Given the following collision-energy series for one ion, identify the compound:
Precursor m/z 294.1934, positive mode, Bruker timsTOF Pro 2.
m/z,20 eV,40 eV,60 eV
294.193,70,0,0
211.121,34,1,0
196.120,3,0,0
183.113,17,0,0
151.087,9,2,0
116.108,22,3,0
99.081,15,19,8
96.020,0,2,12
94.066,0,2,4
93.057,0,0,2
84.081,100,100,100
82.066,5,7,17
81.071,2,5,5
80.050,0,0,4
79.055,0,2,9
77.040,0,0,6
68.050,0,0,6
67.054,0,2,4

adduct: [M+H]+
fragments: 116.108 C6H14NO+; 99.081 C6H11O+; 96.020 C3H2N3O+; 84.081 C5H10N+; 82.066 C5H8N+
formula: C14H23N5O2
smiles: CC(NC(=O)c1cn(C2CCNCC2)nn1)C1CCCO1
